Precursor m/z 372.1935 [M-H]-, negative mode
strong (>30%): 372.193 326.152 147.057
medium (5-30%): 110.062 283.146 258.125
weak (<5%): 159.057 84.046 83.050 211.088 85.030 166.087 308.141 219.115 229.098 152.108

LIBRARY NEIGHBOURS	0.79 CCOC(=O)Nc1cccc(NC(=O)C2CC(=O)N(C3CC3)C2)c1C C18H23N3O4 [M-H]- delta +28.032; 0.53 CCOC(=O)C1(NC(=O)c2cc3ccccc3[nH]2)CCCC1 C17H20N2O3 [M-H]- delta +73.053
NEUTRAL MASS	373.2002
FORMULA	C20H27N3O4
NEUTRAL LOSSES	C2H6O (ethanol) to 326.152
SMILES	Cc1c(NC(=O)OCC)cccc1NC(=O)C1CCCN(C(=O)C2CC2)C1
INSTRUMENT	Bruker timsTOF Pro 2
COLLISION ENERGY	stepped 20/40/60 eV
CCS	201.6
